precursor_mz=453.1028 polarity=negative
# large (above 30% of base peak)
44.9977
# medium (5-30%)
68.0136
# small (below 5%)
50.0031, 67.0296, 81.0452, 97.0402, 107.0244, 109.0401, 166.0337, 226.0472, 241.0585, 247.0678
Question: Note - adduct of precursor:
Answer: [M+HCOO]-
Question: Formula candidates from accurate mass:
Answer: C18H15F3N4O4 (+0.1 ppm), C14H25N4O4PS2 (-2.2 ppm), C11H27Cl2N6O2PS (+3.7 ppm); 113 CHNOPSFCl formulas within 5 ppm
Question: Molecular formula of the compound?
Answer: C18H15F3N4O4
Question: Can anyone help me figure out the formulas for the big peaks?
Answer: 81.0452 C4H5N2-, 68.0136 C3H2NO-, 44.9977 CHO2-
Question: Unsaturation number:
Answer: 12
Question: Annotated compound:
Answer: Contezolid
Question: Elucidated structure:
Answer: C1=CN(c2c(F)cc(N3CC(CNc4ccon4)OC3=O)c(F)c2F)CCC1=O
Question: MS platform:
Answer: Orbitrap ID-X
Question: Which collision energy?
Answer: NCE 60%
